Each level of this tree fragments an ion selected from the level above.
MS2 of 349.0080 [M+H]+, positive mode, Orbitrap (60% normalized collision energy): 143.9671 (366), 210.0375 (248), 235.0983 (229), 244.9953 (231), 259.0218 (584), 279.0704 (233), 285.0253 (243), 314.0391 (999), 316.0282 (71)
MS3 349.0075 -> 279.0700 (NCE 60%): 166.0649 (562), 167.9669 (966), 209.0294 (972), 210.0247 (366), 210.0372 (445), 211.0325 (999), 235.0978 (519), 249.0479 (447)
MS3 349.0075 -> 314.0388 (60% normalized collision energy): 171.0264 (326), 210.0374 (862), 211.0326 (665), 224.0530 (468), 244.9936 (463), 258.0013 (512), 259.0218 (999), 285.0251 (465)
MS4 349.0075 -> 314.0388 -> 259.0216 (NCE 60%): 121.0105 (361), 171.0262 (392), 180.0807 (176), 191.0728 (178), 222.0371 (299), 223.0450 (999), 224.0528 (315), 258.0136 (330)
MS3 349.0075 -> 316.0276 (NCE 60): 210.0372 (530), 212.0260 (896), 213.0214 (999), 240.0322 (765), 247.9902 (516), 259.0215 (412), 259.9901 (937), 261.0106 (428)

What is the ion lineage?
C15H11Cl2N4S+ -(Cl2)-> C15H11N4S+
C15H11Cl2N4S+ -(Cl)-> C15H11ClN4S+
C15H11Cl2N4S+ -(HS)-> C15H10Cl2N4+
Q: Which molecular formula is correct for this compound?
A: C15H10Cl2N4S
Q: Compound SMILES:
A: Cc1nnc2n1-c1sc(Cl)cc1C(c1ccccc1Cl)=NC2
